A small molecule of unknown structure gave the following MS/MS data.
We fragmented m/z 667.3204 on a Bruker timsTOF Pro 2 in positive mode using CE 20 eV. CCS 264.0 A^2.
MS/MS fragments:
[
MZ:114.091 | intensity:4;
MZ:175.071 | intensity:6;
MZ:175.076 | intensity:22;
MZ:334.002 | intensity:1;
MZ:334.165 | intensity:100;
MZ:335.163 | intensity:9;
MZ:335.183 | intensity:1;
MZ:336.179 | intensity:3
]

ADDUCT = [2M+H]+
NEUTRAL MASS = 333.1576
PRECURSOR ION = C36H47N2O10+
FRAGMENTS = 334.165 C18H24NO5+; 175.076 C11H11O2+; 114.091 C6H12NO+
FORMULA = C18H23NO5
RDBE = 8
GROUPS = carboxylic acid; amide; benzene ring
SMILES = O=C(O)CN(C(=O)c1ccc(OCC2CC2)cc1)C1CCOCC1
